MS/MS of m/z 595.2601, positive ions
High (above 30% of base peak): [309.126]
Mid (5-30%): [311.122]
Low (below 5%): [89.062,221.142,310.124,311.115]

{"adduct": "[2M+Na]+", "neutral_mass": "286.1351", "formula": "C13H22N2O3S", "smiles": "C1CC(N2CCCC2=O)CN1S(=O)(=O)CC1CCC1", "name": "1'-cyclobutylmethanesulfonyl-[1,3'-bipyrrolidin]-2-one", "instrument": "Bruker timsTOF Pro 2", "collision_energy": "40 eV", "ccs": "238.7"}
